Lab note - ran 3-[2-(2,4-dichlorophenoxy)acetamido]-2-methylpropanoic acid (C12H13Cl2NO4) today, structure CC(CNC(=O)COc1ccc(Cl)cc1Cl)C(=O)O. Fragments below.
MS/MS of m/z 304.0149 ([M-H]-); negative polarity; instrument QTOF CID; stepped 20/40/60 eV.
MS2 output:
124.979: 7 <C6H2ClO->
159.972: 33
160.956: 100 <C6H3Cl2O->
182.001: 7 <C8H5ClNO2->
217.978: 28 <C8H6Cl2NO2->
304.015: 16 <C12H12Cl2NO4->
CCS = 237.2
